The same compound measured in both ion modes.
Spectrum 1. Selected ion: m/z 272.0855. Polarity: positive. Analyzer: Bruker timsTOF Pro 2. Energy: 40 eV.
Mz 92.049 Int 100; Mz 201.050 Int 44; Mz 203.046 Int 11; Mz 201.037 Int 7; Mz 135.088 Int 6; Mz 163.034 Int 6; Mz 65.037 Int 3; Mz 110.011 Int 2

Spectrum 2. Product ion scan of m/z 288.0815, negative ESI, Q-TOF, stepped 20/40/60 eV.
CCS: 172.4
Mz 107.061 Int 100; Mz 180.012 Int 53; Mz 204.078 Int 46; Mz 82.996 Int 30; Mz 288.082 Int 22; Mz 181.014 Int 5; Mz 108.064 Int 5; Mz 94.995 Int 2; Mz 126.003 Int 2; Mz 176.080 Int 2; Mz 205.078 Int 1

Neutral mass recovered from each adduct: 289.0888 from 272.0855 as [M+H-H2O]+; 289.0888 from 288.0815 as [M-H]-.
MolecularFormula: C14H15N3O2S
For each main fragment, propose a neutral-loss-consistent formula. from the [M-H]- precursor, 204.078 C10H10N3O2-, 180.012 C8H6NO2S-, 107.061 C6H7N2-, 82.996 C4H3S-
Identify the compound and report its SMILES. Cc1ccnc(NC(=O)C(C)NC(=O)c2cccs2)c1
